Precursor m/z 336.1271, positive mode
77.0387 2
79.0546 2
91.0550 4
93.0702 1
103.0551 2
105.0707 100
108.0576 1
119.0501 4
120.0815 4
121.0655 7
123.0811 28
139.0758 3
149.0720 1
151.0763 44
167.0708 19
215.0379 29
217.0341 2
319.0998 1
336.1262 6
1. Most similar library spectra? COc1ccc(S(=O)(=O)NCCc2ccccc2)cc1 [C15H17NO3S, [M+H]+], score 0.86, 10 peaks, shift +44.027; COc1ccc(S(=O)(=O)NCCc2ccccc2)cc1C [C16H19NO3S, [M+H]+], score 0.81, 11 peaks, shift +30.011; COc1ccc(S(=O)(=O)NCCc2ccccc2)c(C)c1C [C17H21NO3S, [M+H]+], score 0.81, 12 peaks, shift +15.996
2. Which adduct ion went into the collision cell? [M+H]+
3. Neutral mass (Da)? 335.1191
4. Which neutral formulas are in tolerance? C17H21NO4S (+2.1 ppm), C10H16ClF2N9 (+3.9 ppm), C18H22FNS2 (+6.1 ppm); 60 CHNOPSFCl formulas within 10 ppm
5. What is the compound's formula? C17H21NO4S
6. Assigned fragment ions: 215.0379 C9H11O4S+; 151.0763 C9H11O2+; 123.0811 C8H11O+; 121.0655 C8H9O+; 120.0815 C8H10N+; 119.0501 C8H7O+; 105.0707 C8H9+; 91.0550 C7H7+
7. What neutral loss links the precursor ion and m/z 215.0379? C8H11N
8. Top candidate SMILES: COc1cc(S(=O)(=O)NCCc2ccccc2)c(OC)cc1C
9. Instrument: Bruker timsTOF Pro 2
10. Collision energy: 20 eV
11. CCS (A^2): 175.6
